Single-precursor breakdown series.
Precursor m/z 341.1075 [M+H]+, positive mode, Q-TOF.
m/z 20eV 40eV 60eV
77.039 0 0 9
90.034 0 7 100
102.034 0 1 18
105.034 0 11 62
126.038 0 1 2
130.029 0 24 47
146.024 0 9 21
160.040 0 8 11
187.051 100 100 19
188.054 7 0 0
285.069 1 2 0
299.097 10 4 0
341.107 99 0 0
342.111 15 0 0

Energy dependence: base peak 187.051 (C10H7N2O2+) at low CE -> 90.034 (C6H4N+) at high CE.
For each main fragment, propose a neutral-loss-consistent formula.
187.051 C10H7N2O2+; 130.029 C8H4NO+; 105.034 C7H5O+; 102.034 C7H4N+; 90.034 C6H4N+
What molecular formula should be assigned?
C17H16N4O2S
Assigned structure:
Cc1nnc(-c2ccccc2C(=O)Nc2nc3c(s2)CCCC3)o1
